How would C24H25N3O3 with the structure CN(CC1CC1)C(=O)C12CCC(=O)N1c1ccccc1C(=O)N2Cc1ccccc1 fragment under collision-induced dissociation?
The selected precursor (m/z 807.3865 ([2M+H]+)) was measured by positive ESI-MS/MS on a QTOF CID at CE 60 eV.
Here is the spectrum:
m/z I(rel)
91.0547 0.21
112.0745 0.10
114.0929 0.03
243.0801 0.04
291.1127 1.00
297.1260 0.09
